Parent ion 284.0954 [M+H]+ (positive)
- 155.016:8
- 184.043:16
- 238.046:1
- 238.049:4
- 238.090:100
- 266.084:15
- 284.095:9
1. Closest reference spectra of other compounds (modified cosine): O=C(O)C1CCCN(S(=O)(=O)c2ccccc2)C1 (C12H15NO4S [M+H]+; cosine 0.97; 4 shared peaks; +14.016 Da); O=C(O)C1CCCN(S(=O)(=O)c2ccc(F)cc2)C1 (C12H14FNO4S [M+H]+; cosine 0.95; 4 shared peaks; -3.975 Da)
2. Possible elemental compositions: C13H17NO4S (+1.0 ppm), C6H12ClF2N9 (+3.2 ppm), C14H10FN5O (+4.2 ppm), C7H18N5O3PS (+4.7 ppm); 15 CHNOPSFCl formulas within 5 ppm
3. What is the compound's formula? C13H17NO4S
4. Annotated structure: Cc1ccc(S(=O)(=O)N2CCCC(C(=O)O)C2)cc1
5. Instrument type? Orbitrap ID-X
6. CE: NCE 20%
